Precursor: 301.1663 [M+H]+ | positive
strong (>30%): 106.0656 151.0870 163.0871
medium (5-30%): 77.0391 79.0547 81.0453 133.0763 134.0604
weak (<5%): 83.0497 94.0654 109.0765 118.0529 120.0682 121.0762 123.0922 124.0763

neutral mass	300.1586
candidate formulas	C16H20N4O2 (+1.3 ppm), C15H24O6 (+5.8 ppm), C14H19F3N4 (+9.5 ppm); 26 CHNOPSFCl formulas within 10 ppm
formula	C16H20N4O2
groups	amide; pyridine; pyrazole
smiles	Cc1ccc(C(=O)NCC2CCOC2c2cn[nH]c2)nc1C
instrument	Bruker timsTOF Pro 2
collision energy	stepped 20/40/60 eV
ccs	173.1
